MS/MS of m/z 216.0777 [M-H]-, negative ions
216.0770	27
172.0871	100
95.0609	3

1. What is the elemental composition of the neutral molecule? C11H11N3O2
2. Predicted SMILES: Cc1cc(C)n(-c2ccc(C(=O)O)cn2)n1
3. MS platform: Orbitrap ID-X
4. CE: NCE 15%
